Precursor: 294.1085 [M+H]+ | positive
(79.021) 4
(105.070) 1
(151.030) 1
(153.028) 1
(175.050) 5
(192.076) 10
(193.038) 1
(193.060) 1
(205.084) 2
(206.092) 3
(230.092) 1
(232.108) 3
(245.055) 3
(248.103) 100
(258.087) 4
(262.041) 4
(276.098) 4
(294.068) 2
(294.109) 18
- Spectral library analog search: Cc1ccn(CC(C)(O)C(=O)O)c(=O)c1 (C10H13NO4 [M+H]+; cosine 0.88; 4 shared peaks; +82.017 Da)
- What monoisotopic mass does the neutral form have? 293.1012
- Formula: C13H15N3O5
- What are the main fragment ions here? 276.098 C13H14N3O4+; 258.087 C13H12N3O3+; 248.103 C12H14N3O3+; 192.076 C9H10N3O2+; 175.050 C9H7N2O2+
- SMILES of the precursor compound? c12c(C(=O)NCC(C)(O)C(=O)O)cc(C)nc1onc2C
- Instrument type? Orbitrap ID-X
- CE: NCE 20%
